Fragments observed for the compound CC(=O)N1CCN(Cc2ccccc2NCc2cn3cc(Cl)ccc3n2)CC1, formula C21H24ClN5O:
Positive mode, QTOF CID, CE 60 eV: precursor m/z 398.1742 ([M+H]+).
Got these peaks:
[153.0218,1000] C7H6ClN2+|[111.9953,448]|[165.0215,409] C8H6ClN2+|[91.0550,196] C7H7+|[270.0800,172] C15H13ClN3+|[143.0734,161] C10H9N+|[142.0657,142] C10H8N+|[115.0551,134] C9H7+|[117.0578,105] C8H7N+|[254.0510,102] C14H9ClN3+|[139.0060,101]
CCS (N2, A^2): 192.3
